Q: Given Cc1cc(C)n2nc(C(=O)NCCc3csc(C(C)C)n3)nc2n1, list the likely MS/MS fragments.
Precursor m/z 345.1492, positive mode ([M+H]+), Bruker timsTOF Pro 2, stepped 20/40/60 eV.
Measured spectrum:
strong (>30%): 345.1503 [C16H21N6OS+] 154.0693 [C8H12NS+]
medium (5-30%): 175.0621 [C8H7N4O+] 139.0454 [C7H9NS+] 192.0887 [C8H10N5O+] 85.0112 197.0751 [C9H13N2OS+] 138.0376 [C7H8NS+]
weak (<5%): 149.0830 [C7H9N4+] 327.1398 [C16H19N6S+] 107.0609
